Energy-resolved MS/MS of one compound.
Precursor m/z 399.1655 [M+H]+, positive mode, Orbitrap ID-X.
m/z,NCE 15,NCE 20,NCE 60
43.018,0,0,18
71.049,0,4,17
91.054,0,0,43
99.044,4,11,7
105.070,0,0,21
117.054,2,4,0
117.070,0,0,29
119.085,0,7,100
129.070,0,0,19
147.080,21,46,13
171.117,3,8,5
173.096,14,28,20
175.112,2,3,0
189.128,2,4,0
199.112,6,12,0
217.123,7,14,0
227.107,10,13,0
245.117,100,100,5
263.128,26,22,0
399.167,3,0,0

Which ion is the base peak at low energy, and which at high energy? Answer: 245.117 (C15H17O3+) and 119.085 (C9H11+), respectively.
Question: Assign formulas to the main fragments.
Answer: 263.128 C15H19O4+, 245.117 C15H17O3+, 227.107 C15H15O2+, 217.123 C14H17O2+, 199.112 C14H15O+, 173.096 C12H13O+, 147.080 C10H11O+, 129.070 C10H9+
Question: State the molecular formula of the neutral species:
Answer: C19H26O9
Question: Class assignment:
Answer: Lipids and lipid-like molecules > Prenol lipids > Sesquiterpenoids
Question: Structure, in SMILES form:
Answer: C=C(COC(=O)C(O)C(O)CO)C12OC1C1(C)C(=CC2=O)C(O)C(O)CC1C
